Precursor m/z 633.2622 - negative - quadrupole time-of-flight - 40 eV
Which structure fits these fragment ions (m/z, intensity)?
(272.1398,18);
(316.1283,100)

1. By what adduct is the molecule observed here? [2M-H]-
2. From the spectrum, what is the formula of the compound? C14H18F3N3O2
